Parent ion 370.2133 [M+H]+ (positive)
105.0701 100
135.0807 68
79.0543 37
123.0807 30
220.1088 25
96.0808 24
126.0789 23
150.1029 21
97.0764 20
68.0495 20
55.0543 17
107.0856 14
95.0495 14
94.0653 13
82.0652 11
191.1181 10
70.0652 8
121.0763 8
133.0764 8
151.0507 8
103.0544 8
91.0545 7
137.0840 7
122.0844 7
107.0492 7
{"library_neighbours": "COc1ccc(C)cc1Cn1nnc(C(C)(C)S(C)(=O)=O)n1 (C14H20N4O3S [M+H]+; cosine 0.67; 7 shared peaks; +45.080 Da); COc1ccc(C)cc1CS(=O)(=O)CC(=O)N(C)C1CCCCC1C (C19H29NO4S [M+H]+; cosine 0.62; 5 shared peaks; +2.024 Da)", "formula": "C21H27N3O3", "fragments": "135.0807 C9H11O+; 105.0701 C8H9+; 79.0543 C6H7+", "smiles": "Cc1ccc(C)c(OCC(=O)N2CCC3CCC32c2nnc(C(C)C)o2)c1", "instrument": "Orbitrap ID-X", "collision_energy": "60% (normalized)"}
